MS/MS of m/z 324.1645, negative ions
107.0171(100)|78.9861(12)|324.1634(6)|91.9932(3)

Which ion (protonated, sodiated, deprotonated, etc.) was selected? [M-H]-. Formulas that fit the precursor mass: C17H27NO3S (+1.9 ppm), C12H22F3N5O2 (-2.4 ppm), C13H26F2N3O2P (-4.0 ppm), C11H28N5O2PS (+5.1 ppm), C17H24FNO4 (+8.7 ppm); 26 CHNOPSFCl formulas within 10 ppm. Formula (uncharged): C17H27NO3S. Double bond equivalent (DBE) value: 5. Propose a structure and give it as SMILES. CC(C)C(NC(=O)C(C)S(C)(=O)=O)c1ccc(C(C)C)cc1. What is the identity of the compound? 2-methanesulfonyl-N-{2-methyl-1-[4-(propan-2-yl)phenyl]propyl}propanamide. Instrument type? Bruker timsTOF Pro 2. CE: 20 eV. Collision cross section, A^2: 183.5.
